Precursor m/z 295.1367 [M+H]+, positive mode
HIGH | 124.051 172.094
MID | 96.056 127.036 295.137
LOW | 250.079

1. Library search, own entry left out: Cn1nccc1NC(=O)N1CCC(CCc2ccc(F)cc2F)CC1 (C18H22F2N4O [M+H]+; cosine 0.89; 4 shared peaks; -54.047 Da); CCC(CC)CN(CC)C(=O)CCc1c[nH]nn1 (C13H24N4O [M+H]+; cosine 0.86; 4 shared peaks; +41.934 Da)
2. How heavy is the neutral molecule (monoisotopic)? 294.1292
3. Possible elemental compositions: C14H16F2N4O (+0.7 ppm), C14H24F2S2 (+2.3 ppm), C10H23N4O2PS (+5.1 ppm), C13H24Cl2N2O (+9.7 ppm); 27 CHNOPSFCl formulas within 10 ppm
4. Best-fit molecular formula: C14H16F2N4O
5. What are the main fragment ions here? 250.079 C12H10F2N3O+, 172.094 C9H12F2N+, 127.036 C7H5F2+, 124.051 C5H6N3O+
6. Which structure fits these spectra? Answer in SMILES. CCN(Cc1c(F)cccc1F)C(=O)CCc1nnc[nH]1
7. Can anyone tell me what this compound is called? N-[(2,6-difluorophenyl)methyl]-N-ethyl-3-(4H-1,2,4-triazol-3-yl)propanamide
8. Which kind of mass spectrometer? Bruker timsTOF Pro 2
9. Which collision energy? 20 eV
10. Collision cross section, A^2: 165.3
